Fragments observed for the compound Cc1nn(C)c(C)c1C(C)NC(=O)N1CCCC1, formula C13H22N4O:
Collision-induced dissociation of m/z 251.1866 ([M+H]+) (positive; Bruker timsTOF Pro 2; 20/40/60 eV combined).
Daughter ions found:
[70.0289, 6](C3H4NO+) [80.0499, 4](C5H6N+) [81.0569, 4](C5H7N+) [98.0604, 18](C5H8NO+) [111.0922, 59](C6H11N2+) [121.0761, 3](C7H9N2+)
[122.0826, 3](C7H10N2+) [137.1079, 100](C8H13N2+) [141.1028, 5](C7H13N2O+) [180.1136, 24](C9H14N3O+) [251.1870, 11](C13H23N4O+)
